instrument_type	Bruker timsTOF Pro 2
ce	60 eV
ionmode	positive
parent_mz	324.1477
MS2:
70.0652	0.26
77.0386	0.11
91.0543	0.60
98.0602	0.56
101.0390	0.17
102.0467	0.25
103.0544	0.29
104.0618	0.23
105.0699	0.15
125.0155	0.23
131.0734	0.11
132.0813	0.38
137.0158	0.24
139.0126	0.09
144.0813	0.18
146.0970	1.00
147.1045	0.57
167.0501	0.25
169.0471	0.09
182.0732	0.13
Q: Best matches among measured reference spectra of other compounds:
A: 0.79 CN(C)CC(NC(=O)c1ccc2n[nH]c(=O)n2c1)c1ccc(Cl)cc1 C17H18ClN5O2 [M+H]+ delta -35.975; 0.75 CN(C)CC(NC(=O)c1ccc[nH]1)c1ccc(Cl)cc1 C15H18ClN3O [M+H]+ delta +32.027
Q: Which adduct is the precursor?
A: [M+H]+
Q: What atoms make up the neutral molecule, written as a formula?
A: C16H22ClN3O2
Q: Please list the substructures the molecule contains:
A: amide; lactam; tertiary amine; benzene ring; aryl chloride
Q: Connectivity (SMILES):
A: CN(C)CC(NC(=O)CN1CCCC1=O)c1ccc(Cl)cc1
Q: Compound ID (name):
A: N-[1-(4-chlorophenyl)-2-(dimethylamino)ethyl]-2-(2-oxopyrrolidin-1-yl)acetamide
